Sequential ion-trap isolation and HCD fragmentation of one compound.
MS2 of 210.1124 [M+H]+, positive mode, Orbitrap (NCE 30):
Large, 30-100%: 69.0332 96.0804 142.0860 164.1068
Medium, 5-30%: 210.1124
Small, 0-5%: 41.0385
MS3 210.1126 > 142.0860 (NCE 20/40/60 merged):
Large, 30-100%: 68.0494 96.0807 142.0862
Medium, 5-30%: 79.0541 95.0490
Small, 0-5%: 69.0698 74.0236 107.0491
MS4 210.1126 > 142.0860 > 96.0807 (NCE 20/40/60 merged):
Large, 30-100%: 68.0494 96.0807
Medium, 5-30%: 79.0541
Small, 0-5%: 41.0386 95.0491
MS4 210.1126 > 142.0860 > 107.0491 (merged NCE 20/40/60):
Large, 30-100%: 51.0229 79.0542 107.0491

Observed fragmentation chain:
C11H16NO3+ -(C4H4O)-> C7H12NO2+ -(CH2O2)-> C6H10N+
C11H16NO3+ -(C4H4O)-> C7H12NO2+ -(H5NO)-> C7H7O+
formula: C11H15NO3
smiles: C1(C(=O)O)C2CCC(C2)N1C(=O)C1CC1
